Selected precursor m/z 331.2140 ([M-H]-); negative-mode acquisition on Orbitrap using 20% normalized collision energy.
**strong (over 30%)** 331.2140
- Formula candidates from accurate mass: C18H28N4O2 (+0.2 ppm), C13H29ClN8 (+2.7 ppm), C11H25FN10O (+4.8 ppm); 9 CHNOPSFCl formulas within 5 ppm
- What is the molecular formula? C18H28N4O2
- Determine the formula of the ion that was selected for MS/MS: C18H27N4O2-
